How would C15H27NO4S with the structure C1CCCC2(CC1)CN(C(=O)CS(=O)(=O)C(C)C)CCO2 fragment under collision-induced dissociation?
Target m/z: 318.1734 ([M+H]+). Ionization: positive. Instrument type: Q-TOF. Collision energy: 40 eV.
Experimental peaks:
**big peaks** 86.0602 [C4H8NO+] 109.1016 [C8H13+] 192.0696 [C7H14NO3S+]
**mid-size peaks** 67.0544 [C5H7+] 74.0602 [C3H8NO+] 81.0701 [C6H9+] 85.0524 [C4H7NO+] 88.0398 [C3H6NO2+] 150.0221 [C4H8NO3S+] 154.0867 [C8H12NO2+] 168.1390 [C10H18NO+] 170.1544 [C10H20NO+] 178.1231 [C11H16NO+] 194.1547 [C12H20NO+]
**small peaks** 104.0704 138.1282 [C9H16N+]
